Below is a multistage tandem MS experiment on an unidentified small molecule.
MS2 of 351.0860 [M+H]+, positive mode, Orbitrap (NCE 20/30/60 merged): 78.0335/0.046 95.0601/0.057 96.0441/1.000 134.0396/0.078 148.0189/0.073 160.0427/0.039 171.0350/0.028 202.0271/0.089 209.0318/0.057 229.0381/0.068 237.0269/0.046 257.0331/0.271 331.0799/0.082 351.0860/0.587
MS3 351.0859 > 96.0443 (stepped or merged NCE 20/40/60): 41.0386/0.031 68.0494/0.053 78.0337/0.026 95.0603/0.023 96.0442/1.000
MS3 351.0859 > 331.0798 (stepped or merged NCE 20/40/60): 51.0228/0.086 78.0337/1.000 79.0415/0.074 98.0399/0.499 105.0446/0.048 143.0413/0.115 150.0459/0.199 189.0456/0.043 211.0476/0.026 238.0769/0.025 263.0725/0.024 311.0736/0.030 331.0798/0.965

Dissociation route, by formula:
C16H11F4N4O+ -(FH)-> C16H10F3N4O+
Question: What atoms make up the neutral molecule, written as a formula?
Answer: C16H10F4N4O
Question: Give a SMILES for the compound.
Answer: O=C(Nc1ccncc1)c1cnn(-c2ccccc2F)c1C(F)(F)F
